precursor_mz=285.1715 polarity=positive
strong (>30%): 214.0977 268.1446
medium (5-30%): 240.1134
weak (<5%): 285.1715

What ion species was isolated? [M+H]+. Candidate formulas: C16H20N4O (+1.8 ppm), C16H28S2 (+3.5 ppm), C8H24N6O3S (+4.1 ppm), C15H25ClN2O (-4.6 ppm); 8 CHNOPSFCl formulas within 5 ppm. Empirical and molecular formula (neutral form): C16H20N4O. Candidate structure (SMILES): COc1ccc(-c2ccnc(N3CCC(N)CC3)n2)cc1. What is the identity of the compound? 1-[4-(4-methoxyphenyl)pyrimidin-2-yl]piperidin-4-amine. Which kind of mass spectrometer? Orbitrap ID-X. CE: NCE 30%.
